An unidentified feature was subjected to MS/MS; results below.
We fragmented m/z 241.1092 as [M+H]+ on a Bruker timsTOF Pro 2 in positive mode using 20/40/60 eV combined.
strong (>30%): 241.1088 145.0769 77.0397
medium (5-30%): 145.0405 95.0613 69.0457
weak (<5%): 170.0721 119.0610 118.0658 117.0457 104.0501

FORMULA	C13H12N4O
SMILES	CC(c1nc(-c2ccccc2)no1)n1ccnc1
NAME	5-[1-(1H-imidazol-1-yl)ethyl]-3-phenyl-1,2,4-oxadiazole
